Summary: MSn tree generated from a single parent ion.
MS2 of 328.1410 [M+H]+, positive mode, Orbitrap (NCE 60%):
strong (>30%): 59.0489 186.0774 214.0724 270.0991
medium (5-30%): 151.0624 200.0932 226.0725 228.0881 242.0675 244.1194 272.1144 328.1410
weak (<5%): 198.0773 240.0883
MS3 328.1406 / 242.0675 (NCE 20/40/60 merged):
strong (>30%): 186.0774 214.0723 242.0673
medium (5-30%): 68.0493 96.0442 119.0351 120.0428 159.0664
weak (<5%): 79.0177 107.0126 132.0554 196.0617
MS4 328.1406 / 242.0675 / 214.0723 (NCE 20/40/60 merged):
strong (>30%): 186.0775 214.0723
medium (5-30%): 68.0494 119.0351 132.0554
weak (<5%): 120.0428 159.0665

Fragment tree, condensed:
C16H18N5O3+, minus C5H10O gives C11H8N5O2+, minus CO gives C10H8N5O+
FORMULA: C16H17N5O3
NAME: N-(2,3-dihydro-1,4-benzodioxin-6-yl)-9-(2-methoxyethyl)-9H-purin-6-amine
SMILES: COCCn1cnc2c(Nc3ccc4c(c3)OCCO4)ncnc21
